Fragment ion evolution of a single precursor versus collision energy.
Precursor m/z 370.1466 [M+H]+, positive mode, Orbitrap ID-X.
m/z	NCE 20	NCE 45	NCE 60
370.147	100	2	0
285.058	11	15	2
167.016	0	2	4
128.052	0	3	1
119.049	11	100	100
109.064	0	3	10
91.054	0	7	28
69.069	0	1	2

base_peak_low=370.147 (C21H24NO3S+); base_peak_high=119.049 (C8H7O+)
{"formula": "C21H23NO3S", "smiles": "COc1ccc(C(=S)N2CCCCC2)cc1OC(=O)c1cccc(C)c1"}
